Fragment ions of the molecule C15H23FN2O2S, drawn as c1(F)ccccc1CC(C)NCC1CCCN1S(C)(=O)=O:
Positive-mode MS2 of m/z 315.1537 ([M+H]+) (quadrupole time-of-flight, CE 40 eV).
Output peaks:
picco 83.030: 0.02; picco 83.073: 0.03 C5H9N+; picco 84.081: 0.35 C5H10N+; picco 108.012: 0.08 C2H6NO2S+; picco 109.045: 1.00 C7H6F+; picco 162.059: 0.27 C6H12NO2S+.
CCS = 168.3
